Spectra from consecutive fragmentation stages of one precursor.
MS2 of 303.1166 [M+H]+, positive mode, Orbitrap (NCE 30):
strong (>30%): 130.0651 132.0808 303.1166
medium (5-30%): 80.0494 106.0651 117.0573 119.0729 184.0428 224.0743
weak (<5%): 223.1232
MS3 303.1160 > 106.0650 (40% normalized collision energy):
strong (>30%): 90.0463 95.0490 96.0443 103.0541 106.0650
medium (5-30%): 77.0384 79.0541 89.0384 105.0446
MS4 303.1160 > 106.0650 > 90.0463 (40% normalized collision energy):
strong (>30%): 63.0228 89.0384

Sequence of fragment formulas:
C16H19N2O2S+ -(C9H11NO2S)-> C7H8N+ -(H2N)-> C7H6+
- Molecular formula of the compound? C16H18N2O2S
- Annotation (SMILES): CS(=O)(=O)c1ccccc1N1CCCC1c1cccnc1
